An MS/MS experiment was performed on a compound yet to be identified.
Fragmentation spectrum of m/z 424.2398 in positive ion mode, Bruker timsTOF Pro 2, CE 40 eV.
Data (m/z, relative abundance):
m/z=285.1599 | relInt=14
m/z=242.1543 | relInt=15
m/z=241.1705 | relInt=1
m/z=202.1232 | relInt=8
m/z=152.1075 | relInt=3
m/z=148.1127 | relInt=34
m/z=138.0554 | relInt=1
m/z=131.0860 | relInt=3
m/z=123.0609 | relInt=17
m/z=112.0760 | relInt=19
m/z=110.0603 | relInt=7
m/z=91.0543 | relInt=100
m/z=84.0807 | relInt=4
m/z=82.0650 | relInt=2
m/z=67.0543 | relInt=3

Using [M+H]+, the arithmetic 424.2398 - 1.0073 gives 423.2325 Da for M.
Tolerance 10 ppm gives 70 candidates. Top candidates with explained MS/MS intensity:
C25H30FN3O2 +0.8 ppm, 100%
C18H30FN9S -0.9 ppm, 100%
C15H28F3N9O2 +1.7 ppm, 100%
C22H31F2N3O3 -1.9 ppm, 100%
C17H29N9O4 -4.1 ppm, 100%
Same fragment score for C25H30FN3O2 and C17H29N9O4; reported formula C25H30FN3O2 (error +0.8 ppm, RDBE 12).
How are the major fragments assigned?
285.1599 C17H21N2O2+, loss of C8H10FN
242.1543 C16H20NO+, loss of C9H11FN2O
123.0609 C8H8F+, loss of C17H23N3O2
112.0760 C6H10NO+, loss of C19H21FN2O
110.0603 C6H8NO+, loss of C19H23FN2O
91.0543 C7H7+, loss of C18H24FN3O2; benzyl/tropylium
84.0807 C5H10N+, loss of C20H21FN2O2; tetrahydropyridinium (piperidine type)
Fragment-to-structure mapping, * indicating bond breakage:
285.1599 *C(=O)N1CCC(C(=O)N(Cc2ccccc2)C2CC2)CC1
242.1543 *CCC(CC*)C(=O)N(Cc1ccccc1)C1CC1
123.0609 *Cc1c(C)cccc1F
91.0543 *Cc1ccccc1
Pretty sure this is N4-benzyl-N4-cyclopropyl-N1-[(2-fluoro-6-methylphenyl)methyl]piperidine-1,4-dicarboxamide, C25H30FN3O2, SMILES Cc1cccc(F)c1CNC(=O)N1CCC(C(=O)N(Cc2ccccc2)C2CC2)CC1.
